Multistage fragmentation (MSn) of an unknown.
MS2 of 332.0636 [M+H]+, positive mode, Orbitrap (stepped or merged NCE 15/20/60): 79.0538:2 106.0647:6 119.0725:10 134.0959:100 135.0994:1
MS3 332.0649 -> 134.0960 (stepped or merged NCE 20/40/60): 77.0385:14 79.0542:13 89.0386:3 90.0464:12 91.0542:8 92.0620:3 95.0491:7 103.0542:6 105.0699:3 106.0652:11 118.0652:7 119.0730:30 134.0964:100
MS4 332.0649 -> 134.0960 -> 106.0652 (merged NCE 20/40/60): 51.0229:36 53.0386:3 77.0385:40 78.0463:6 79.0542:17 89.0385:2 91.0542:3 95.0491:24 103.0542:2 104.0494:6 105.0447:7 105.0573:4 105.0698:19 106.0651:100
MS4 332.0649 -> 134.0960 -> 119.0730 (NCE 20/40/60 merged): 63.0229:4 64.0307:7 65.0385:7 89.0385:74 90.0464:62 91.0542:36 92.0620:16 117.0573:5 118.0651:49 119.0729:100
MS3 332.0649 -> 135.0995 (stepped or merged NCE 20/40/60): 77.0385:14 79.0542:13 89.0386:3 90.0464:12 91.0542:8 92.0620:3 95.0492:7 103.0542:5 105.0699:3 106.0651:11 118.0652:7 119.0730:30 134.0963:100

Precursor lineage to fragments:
C17H19BrNO+ -(C8H7BrO)-> C9H12N+ -(C2H4)-> C7H8N+
C17H19BrNO+ -(C8H7BrO)-> C9H12N+ -(CH3)-> C8H9N+
- Elemental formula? C17H18BrNO
- Predicted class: Organooxygen compounds / Carbonyl compounds
- Give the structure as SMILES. CCc1ccc(NCCC(=O)c2ccc(Br)cc2)cc1
